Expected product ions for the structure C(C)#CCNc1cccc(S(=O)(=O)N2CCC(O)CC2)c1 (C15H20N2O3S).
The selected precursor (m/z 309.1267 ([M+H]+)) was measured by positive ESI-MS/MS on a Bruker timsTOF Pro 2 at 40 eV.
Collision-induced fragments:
197.039/6
144.081/65
143.073/100
142.066/10
130.066/5
128.053/20
127.055/24
118.067/11
117.070/32
117.057/14
115.055/48
104.050/7
103.055/21
100.076/8
92.050/28
91.054/18
91.042/13
84.081/12
82.065/18
77.039/12
CCS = 172.6
